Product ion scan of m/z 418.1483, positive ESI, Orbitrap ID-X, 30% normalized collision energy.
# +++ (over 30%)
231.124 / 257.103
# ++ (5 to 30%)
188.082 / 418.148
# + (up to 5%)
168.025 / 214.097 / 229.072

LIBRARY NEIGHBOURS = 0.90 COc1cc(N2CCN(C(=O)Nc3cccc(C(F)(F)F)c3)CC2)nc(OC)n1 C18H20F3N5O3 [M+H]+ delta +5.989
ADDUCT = [M+H]+
NEUTRAL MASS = 417.1413
CANDIDATE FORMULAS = C20H18F3N5O2 (-0.6 ppm), C13H27N3O10S (-1.7 ppm), C17H24F5NO3S (+3.2 ppm); 77 CHNOPSFCl formulas within 5 ppm
FORMULA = C20H18F3N5O2
FRAGMENTS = 257.103 C13H13N4O2+; 231.124 C12H15N4O+; 214.097 C12H12N3O+; 188.082 C10H10N3O+
SMILES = C1CN(C(=O)Nc2ccc(C(F)(F)F)cc2)CCN1c1ccc(-c2ccco2)nn1
